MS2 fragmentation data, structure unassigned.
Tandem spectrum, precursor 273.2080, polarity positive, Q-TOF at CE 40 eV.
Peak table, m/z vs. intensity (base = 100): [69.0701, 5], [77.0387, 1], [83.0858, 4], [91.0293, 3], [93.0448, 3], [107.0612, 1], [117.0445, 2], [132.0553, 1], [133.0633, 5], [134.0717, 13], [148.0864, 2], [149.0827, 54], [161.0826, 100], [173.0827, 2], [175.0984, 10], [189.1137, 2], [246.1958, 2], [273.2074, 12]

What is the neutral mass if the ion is [M+H]+? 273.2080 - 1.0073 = 272.2007 Da.
Formula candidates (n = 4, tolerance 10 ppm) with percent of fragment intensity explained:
C16H24N4 +2.3 ppm, 94%
C15H29ClN2 -4.4 ppm, 4%
C15H28O4 +7.2 ppm, 4%
best_formula=C16H24N4 ppm_error=+2.3 rdbe=7
How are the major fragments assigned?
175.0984 C9H11N4+, loss of C7H14
161.0826 C8H9N4+, loss of C8H16
149.0827 C7H9N4+, loss of C9H16
134.0717 C7H8N3+, loss of C9H17N
133.0633 C7H7N3+, loss of C9H18N
Which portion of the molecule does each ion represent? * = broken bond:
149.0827 *N(*)c1nnc(C)c(C)c1C#N
134.0717 *c1nnc(C)c(C)c1C#N
133.0633 *c1nnc(C)c(C)c1C#N
Assigned: 5,6-dimethyl-3-(4-propylazepan-1-yl)pyridazine-4-carbonitrile / C16H24N4 / CCCC1CCCN(c2nnc(C)c(C)c2C#N)CC1
